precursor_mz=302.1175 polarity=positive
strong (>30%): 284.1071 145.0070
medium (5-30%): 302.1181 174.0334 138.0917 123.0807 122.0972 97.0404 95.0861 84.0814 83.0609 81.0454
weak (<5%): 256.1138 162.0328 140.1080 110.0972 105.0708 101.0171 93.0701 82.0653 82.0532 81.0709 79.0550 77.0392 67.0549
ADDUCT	[M+H]+
NEUTRAL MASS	301.1096
CANDIDATE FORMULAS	C12H19N3O4S (+2.0 ppm), C9H17F2N3O6 (+5.6 ppm), C10H22ClFN3O2P (-6.6 ppm), C12H22ClF2NOS (+7.8 ppm); 42 CHNOPSFCl formulas within 10 ppm
FORMULA	C12H19N3O4S
FRAGMENTS	284.1071 C12H18N3O3S+; 145.0070 C4H5N2O2S+; 138.0917 C8H12NO+
DIAGNOSTIC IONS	84.0814 = tetrahydropyridinium (piperidine type)
GROUPS	carboxylic acid, sulfonamide, piperidine, pyrazole
SMILES	Cn1nccc1S(=O)(=O)N1CCCCC1CCC(=O)O
INSTRUMENT	Bruker timsTOF Pro 2
COLLISION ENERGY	20/40/60 eV combined
CCS	234.6
